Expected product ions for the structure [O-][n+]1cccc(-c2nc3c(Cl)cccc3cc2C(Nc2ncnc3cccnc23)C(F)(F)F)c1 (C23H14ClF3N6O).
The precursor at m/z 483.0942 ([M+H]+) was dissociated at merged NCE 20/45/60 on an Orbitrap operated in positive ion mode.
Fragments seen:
| m/z | rel. int. | ion |
|---|---|---|
| 266.048 | 100 | C15H9ClN3+ |
| 483.094 | 62 | C23H15ClF3N6O+ |
| 269.028 | 60 |  |
| 147.066 | 39 | C7H7N4+ |
| 319.024 | 37 | C16H7ClF3N2+ |
| 395.080 | 37 | C22H12ClN6+ |
| 320.032 | 23 |  |
| 251.037 | 17 | C15H8ClN2+ |
| 406.073 | 15 |  |
| 130.040 | 12 | C7H4N3+ |
| 277.040 | 11 |  |
| 300.026 | 10 |  |
